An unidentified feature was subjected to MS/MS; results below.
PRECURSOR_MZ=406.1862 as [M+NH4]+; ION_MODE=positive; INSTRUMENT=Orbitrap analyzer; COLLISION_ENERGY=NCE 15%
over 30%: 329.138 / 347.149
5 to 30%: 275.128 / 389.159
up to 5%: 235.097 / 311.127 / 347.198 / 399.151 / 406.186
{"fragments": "389.159 C21H25O7+; 347.149 C19H23O6+; 329.138 C19H21O5+; 311.127 C19H19O4+; 275.128 C16H19O4+", "neutral_losses": "H3N (ammonia from the adduct) to 389.159", "formula": "C21H24O7", "np_class": "Terpenoids > Diterpenoids", "name": "8-epidiosbulbin E acetate", "smiles": "C1(OC(C)=O)CC2C(=O)OC(c3ccoc3)CC2(C)C2CC3CC(C(=O)O3)C12", "reported_from": "Dioscorea bulbifera"}
